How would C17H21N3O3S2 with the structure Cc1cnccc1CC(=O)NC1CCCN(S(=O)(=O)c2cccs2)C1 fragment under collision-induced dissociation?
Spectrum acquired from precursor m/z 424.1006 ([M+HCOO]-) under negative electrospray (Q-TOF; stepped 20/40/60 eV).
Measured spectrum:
(106.0668;0.93) = C7H8N-|(271.0216;0.06) = C10H11N2O3S2-|(378.0957;1.00) = C17H20N3O3S2-
